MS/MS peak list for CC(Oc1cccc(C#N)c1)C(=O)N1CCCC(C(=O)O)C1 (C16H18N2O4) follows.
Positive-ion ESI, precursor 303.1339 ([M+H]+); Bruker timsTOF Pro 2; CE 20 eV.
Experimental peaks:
m/z: 84.0811, 112.0755, 128.0712, 130.0855, 138.0915, 146.0615, 156.1039, 166.0875, 184.0994, 257.1267, 285.1242, 303.1347
I: 12, 24, 10, 10, 17, 20, 16, 100, 5, 28, 33, 76
ion: C5H10N+, C6H10NO+, C6H10NO2+, C6H12NO2+, C8H12NO+, C9H8NO+, C8H14NO2+, C9H12NO2+, C12H12N2+, C15H17N2O2+, C16H17N2O3+, C16H19N2O4+
